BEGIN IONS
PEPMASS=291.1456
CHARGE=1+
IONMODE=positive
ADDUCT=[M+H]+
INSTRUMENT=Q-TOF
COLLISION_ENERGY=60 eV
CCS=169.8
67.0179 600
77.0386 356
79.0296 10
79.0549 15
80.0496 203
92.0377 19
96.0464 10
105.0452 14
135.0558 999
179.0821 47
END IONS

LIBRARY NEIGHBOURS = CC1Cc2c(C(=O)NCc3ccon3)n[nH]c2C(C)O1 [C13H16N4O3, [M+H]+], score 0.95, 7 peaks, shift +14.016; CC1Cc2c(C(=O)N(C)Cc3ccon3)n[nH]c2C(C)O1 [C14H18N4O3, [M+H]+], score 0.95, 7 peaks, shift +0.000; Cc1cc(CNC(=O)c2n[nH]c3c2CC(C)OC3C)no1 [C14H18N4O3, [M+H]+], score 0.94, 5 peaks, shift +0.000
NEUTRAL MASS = 290.1379
FORMULA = C14H18N4O3
PRECURSOR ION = C14H19N4O3+
RDBE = 8
SMILES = Cc1cc(CNC(=O)c2n[nH]c3c2CC(C)OC3C)on1
